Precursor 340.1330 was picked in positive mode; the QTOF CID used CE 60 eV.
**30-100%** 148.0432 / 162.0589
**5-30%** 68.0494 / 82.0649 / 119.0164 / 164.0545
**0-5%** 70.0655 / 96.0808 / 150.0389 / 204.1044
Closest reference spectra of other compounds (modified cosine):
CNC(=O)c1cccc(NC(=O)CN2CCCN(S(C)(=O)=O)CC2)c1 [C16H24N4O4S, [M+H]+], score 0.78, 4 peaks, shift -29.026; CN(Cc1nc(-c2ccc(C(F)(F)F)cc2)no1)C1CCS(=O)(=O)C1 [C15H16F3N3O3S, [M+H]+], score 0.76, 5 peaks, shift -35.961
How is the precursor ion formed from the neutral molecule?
[M+H]+
Candidate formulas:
C15H21N3O4S (+1.3 ppm), C14H26ClNO4S (-4.1 ppm), C18H23ClFNS (+9.9 ppm); 58 CHNOPSFCl formulas within 10 ppm
Elemental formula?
C15H21N3O4S
Q: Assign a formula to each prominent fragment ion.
162.0589 C6H12NO2S+, 148.0432 C5H10NO2S+, 119.0164 C4H7O2S+, 96.0808 C6H10N+, 82.0649 C5H8N+, 68.0494 C4H6N+
Which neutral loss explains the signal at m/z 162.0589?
C9H10N2O2
Propose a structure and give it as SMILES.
CCCCN(Cc1nc(-c2ccoc2)no1)C1CCS(=O)(=O)C1
Any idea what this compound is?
3-[butyl({[3-(furan-3-yl)-1,2,4-oxadiazol-5-yl]methyl})amino]-1lambda6-thiolane-1,1-dione
